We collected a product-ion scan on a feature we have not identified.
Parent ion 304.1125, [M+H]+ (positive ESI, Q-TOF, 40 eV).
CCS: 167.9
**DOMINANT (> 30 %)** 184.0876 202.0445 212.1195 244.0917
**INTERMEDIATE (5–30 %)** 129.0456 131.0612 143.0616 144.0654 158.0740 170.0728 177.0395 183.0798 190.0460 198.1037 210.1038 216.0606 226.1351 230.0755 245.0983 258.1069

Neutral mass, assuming [M+H]+: 304.1125 - 1.0073 = 303.1052 Da.
10 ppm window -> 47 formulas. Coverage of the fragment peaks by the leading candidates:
C13H22NO3PS -1.9 ppm, 93%
C15H17N3O2S +3.5 ppm, 97%
C13H19FNO4P +5.4 ppm, 95%
In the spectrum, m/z 190.0460 is attributed to C9H8N3S+ from C15H17N3O2S, which C13H19FNO4P cannot reproduce.
Fragment-based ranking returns C15H17N3O2S; error = +3.5 ppm, RDBE = 9.
Here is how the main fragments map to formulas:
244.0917 C13H14N3S+, loss of acetic acid (C2H4O2)
212.1195 C13H14N3+, loss of C2H4O2S
202.0445 C10H8N3S+, loss of C5H10O2
184.0876 C11H10N3+, loss of C4H8O2S
129.0456 C8H5N2+, loss of C7H13NO2S
Our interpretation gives 2-{[3-(piperidin-1-yl)quinoxalin-2-yl]sulfanyl}acetic acid (C15H17N3O2S): O=C(O)CSc1nc2ccccc2nc1N1CCCCC1
